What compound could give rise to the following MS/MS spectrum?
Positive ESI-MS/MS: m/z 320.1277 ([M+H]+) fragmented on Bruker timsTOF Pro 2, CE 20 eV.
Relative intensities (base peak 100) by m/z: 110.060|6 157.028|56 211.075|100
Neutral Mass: 319.1200
Precursor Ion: C15H19ClN5O+
Fragments: 211.075 C9H12ClN4+, 157.028 C5H6ClN4+, 110.060 C6H8NO+
Formula: C15H18ClN5O
Rdbe: 9
Groups: aniline nitrogen, pyridine, piperidine, pyrimidine, aryl chloride
Smiles: Cc1cnccc1OC1CCN(c2ncnc(N)c2Cl)CC1
